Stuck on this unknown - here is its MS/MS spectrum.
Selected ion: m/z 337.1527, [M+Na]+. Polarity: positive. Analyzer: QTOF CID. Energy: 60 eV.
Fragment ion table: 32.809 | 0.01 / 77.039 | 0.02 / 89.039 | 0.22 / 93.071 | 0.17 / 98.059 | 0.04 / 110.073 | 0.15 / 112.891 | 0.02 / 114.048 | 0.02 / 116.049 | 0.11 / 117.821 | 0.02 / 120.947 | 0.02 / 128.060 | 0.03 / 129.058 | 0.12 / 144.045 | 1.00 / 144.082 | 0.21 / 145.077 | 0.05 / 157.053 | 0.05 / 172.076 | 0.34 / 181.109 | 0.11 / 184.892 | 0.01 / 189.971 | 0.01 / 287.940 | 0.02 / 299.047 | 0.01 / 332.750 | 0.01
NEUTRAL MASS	314.1630
PRECURSOR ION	C18H22N2NaO3+
FORMULA	C18H22N2O3
GROUPS	carboxylic acid, amide, benzene ring, indole
SMILES	CCn1cc(C(=O)N(CC(C)C(=O)O)C2CC2)c2ccccc21
